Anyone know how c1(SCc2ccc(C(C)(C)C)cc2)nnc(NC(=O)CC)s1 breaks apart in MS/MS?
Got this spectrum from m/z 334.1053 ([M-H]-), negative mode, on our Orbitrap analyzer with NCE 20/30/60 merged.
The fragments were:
# MAJOR (30-100%)
57.9752, 130.9613 [C2HN3S2-], 186.9874 [C5H5N3OS2-]
# MODERATE (5-30%)
97.0403, 334.1036 [C16H20N3OS2-]
# MINOR (0-5%)
188.0182
